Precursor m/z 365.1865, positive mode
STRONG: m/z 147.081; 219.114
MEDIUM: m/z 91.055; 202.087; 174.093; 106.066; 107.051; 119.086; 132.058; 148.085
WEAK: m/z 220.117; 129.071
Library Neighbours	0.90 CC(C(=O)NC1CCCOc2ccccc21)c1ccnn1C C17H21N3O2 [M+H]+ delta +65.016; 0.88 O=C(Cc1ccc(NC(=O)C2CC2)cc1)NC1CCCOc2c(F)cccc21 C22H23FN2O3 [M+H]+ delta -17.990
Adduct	[M+H]+
Candidate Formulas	C22H24N2O3 (+1.5 ppm), C22H24F4 (-6.0 ppm), C9H24ClF3N10 (-9.3 ppm); 61 CHNOPSFCl formulas within 10 ppm
Formula	C22H24N2O3
Rdbe	12
Smiles	O=C(Cc1ccc(NC(=O)C2CC2)cc1)NC1CCCOc2ccccc21
Instrument	Bruker timsTOF Pro 2
Collision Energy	20/40/60 eV combined
Ccs	196.4
